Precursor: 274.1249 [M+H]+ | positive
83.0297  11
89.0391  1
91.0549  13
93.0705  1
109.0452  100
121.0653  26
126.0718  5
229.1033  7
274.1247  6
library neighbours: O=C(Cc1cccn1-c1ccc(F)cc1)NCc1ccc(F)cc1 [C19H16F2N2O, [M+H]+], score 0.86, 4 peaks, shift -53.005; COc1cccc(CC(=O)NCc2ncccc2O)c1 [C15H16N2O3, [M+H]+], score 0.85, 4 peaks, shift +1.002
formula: C16H16FNO2
fragments: 126.0718 C7H9FN+, 121.0653 C8H9O+, 109.0452 C7H6F+
rdbe: 9
groups: amide, methoxy, benzene ring, aryl fluoride
smiles: COc1ccccc1CC(=O)NCc1ccc(F)cc1
instrument: Bruker timsTOF Pro 2
collision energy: stepped 20/40/60 eV
